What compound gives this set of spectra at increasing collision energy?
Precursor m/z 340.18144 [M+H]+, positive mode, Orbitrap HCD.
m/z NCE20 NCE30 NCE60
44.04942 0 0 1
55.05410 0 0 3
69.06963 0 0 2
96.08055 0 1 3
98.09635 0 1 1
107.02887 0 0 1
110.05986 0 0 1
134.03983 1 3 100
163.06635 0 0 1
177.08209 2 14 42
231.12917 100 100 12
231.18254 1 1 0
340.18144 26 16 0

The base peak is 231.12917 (C14H16FN2+) when the collision energy is low and 134.03983 (C8H5FN+) when it is high.
FRAGMENTS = 231.12917 C14H16FN2+; 177.08209 C10H10FN2+; 134.03983 C8H5FN+
FORMULA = C20H22FN3O
SMILES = Cc1cc(OCC2CCCN(Cc3ccc(C#N)cc3F)C2)ccn1
